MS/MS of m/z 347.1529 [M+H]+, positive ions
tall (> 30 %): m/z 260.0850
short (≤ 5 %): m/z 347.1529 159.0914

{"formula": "C17H22N4O2S", "fragments": "260.0850 C13H14N3OS+", "neutral_losses": "C4H9NO (morpholine) to 260.0850", "smiles": "Cn1c(CCc2ccccc2)nnc1SCC(=O)N1CCOCC1", "instrument": "Orbitrap ID-X", "collision_energy": "30% (normalized)"}
